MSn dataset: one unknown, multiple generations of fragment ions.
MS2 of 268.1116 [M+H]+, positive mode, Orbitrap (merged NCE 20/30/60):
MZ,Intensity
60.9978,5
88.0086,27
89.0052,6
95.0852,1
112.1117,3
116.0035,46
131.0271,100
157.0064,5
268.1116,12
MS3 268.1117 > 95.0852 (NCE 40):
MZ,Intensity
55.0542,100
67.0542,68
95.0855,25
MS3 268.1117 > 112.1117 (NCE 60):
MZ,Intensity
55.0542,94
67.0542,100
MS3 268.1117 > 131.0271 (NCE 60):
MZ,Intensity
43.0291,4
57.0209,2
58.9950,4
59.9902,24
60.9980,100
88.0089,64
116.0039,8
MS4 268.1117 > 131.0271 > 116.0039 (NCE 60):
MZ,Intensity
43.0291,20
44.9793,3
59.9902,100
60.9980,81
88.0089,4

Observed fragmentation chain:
C12H18N3O2S+ -(C5H7N3O2S)-> C7H11+
C12H18N3O2S+ -(C5H4N2O2S)-> C7H14N+
C12H18N3O2S+ -(C8H11NO)-> C4H7N2OS+ -(CH3)-> C3H4N2OS+
What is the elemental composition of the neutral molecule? C12H17N3O2S. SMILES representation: COc1cnc(NC(=O)NCC2CC=CCC2)s1.
